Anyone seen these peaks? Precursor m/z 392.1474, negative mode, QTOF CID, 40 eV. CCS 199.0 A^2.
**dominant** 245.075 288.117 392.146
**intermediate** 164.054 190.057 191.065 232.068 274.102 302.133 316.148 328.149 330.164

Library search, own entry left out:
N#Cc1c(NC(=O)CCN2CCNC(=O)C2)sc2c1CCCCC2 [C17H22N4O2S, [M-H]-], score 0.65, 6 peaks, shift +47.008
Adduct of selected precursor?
[M-H]-
Neutral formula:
C19H27N3O2S2
Determine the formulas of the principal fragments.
330.164 C18H24N3OS-, 328.149 C18H22N3OS-, 302.133 C16H20N3OS-, 288.117 C15H18N3OS-, 245.075 C13H13N2OS-, 191.065 C10H11N2S-, 190.057 C10H10N2S-, 164.054 C9H10NS-
Which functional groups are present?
amide, tertiary amine, nitrile, thiophene
Connectivity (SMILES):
CC1(C)CS(=O)CCN1CCC(=O)Nc1sc2c(c1C#N)CCCCC2
